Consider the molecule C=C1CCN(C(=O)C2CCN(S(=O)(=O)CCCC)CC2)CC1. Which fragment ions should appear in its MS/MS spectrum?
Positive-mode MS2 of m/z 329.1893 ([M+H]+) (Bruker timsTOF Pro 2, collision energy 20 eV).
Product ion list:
329.1902/100%, 204.1063/51%, 98.0977/23%, 232.1012/22%, 150.0596/8%
CCS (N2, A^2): 178.5
